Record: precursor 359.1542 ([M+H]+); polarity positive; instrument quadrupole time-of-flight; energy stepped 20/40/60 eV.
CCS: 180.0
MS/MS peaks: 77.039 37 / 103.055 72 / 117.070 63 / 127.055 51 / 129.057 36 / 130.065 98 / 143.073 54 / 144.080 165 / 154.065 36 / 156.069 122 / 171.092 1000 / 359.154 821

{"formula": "C18H22N4O2S", "smiles": "c1ccnn1-c1cccc(C(C)NS(=O)(=O)CC2(C#N)CCCC2)c1"}
